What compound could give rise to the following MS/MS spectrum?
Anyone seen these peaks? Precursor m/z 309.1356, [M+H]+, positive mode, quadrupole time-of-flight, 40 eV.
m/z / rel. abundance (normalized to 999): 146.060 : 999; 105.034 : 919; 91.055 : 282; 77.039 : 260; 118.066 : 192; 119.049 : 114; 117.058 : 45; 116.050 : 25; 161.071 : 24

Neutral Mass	308.1273
Diagnostic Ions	105.034 = benzoyl, 77.039 = phenyl
Formula	C17H16N4O2
Smiles	Cc1cccc(C(N)=O)c1NCc1noc(-c2ccccc2)n1
